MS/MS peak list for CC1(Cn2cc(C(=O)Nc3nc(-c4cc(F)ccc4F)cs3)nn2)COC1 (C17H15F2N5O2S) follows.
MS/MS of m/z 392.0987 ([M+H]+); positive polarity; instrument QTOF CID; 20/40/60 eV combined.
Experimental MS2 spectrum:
392.0997:100 364.0933:98 334.0831:60 294.0522:17 292.0356:28 265.0264:14 264.0415:13 263.0090:10 253.0254:15 239.0097:65 237.0306:25 225.0304:52 213.0303:50 198.0194:14 186.0194:11 171.0082:14 170.0006:16 127.0363:24 114.0923:27 94.0659:13
Collision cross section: 194.6
